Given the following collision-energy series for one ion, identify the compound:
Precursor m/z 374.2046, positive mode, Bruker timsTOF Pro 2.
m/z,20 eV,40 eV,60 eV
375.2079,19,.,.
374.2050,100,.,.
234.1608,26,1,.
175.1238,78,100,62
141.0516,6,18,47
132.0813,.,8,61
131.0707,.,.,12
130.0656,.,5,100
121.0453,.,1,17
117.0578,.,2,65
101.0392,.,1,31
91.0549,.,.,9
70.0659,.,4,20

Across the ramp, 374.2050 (C21H26F2N3O+) is the base peak at the low end and 130.0656 (C9H8N+) at the high end.
adduct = [M+H]+
fragments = 234.1608 C13H20N3O+; 141.0516 C8H7F2+; 132.0813 C9H10N+; 130.0656 C9H8N+; 121.0453 C8H6F+; 117.0578 C8H7N+; 70.0659 C4H8N+
formula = C21H25F2N3O
smiles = CC(c1ccc(F)c(F)c1)N(C)C(=O)CN1CCC(c2ccncc2)CC1
